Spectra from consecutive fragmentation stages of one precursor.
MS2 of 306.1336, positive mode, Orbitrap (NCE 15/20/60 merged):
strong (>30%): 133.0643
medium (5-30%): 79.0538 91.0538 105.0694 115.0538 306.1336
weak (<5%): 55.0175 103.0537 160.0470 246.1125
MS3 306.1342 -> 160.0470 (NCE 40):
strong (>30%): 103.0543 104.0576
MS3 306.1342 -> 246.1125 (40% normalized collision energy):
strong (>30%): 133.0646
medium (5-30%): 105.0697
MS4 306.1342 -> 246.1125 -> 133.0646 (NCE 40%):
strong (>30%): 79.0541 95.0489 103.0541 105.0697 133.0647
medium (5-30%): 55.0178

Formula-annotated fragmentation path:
C16H20NO5+ -(C2H4O2)-> C14H16NO3+ -(C5H7NO2)-> C9H9O+
1. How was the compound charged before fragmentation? [M+H]+
2. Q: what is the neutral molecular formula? C16H19NO5
3. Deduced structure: C(=O)(C1OCCc2ccccc21)N1CCOCC1CC(=O)O
